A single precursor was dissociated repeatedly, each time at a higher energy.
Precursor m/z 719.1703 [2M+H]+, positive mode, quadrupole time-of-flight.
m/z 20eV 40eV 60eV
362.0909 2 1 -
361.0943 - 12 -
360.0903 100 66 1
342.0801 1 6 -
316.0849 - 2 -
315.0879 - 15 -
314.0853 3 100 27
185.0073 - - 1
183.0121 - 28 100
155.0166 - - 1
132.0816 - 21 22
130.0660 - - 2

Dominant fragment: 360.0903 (C18H18NO5S+) at low energy, 183.0121 (C8H7O3S+) at high energy.
{"fragments": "360.0903 C18H18NO5S+, 314.0853 C17H16NO3S+, 183.0121 C8H7O3S+, 132.0816 C9H10N+", "formula": "C18H17NO5S", "smiles": "CS(=O)(=O)c1cccc(C(=O)N2Cc3ccccc3CC2C(=O)O)c1"}
